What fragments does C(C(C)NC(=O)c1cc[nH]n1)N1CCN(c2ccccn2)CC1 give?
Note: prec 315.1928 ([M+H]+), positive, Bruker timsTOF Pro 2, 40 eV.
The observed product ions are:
mz,intensity
94.040,100
152.082,88
121.076,57
95.024,30
147.092,29
78.034,4
119.061,2
164.118,2
